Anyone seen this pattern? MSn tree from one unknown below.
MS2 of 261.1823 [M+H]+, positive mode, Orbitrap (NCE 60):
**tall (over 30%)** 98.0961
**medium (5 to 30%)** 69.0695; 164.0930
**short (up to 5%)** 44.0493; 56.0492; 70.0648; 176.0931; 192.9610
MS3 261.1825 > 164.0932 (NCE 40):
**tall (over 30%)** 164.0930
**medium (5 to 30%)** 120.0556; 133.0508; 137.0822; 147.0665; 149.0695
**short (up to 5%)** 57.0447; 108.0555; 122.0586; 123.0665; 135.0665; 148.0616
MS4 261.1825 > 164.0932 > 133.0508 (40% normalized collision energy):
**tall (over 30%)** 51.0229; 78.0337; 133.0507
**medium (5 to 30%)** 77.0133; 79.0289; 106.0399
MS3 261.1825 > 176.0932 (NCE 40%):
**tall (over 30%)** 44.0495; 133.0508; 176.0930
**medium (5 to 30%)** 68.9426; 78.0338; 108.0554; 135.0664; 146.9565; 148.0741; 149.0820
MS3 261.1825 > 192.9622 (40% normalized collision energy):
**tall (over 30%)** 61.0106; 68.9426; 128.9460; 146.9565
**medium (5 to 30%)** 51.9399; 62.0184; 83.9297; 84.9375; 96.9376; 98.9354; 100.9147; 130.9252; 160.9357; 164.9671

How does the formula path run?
C13H21N6+ -(C6H11N)-> C7H10N5+ -(CH5N)-> C6H5N4+
C13H21N6+ -(C5H11N)-> C8H10N5+
Question: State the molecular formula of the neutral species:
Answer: C13H20N6
Question: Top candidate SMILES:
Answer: CN(CC1CCNCC1)c1ncnc2c1cnn2C
